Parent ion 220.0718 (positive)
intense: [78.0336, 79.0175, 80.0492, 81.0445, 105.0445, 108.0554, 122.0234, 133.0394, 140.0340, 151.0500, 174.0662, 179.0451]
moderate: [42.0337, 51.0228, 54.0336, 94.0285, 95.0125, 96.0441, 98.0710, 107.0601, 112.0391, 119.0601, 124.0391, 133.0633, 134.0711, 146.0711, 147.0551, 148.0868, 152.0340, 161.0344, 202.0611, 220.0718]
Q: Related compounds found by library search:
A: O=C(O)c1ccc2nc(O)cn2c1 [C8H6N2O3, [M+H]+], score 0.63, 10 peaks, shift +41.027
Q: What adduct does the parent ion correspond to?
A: [M+H]+
Q: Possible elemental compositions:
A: C10H9N3O3 (+0.6 ppm), C5H12F3N3OS (-3.6 ppm), C6H13F3NO2P (+4.2 ppm); 7 CHNOPSFCl formulas within 5 ppm
Q: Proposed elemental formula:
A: C10H9N3O3
Q: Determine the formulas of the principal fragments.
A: 174.0662 C9H8N3O+; 146.0711 C8H8N3+; 140.0340 C6H6NO3+; 122.0234 C6H4NO2+; 81.0445 C4H5N2+; 80.0492 C5H6N+; 79.0175 C5H3O+; 78.0336 C5H4N+
Q: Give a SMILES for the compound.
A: c1cc(=O)n(-c2cnn(C)c2)cc1C(=O)O
Q: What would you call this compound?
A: 1-(1-methyl-1H-pyrazol-4-yl)-6-oxo-1,6-dihydropyridine-3-carboxylic acid
Q: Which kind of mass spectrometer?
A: Orbitrap ID-X
Q: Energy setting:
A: NCE 45%
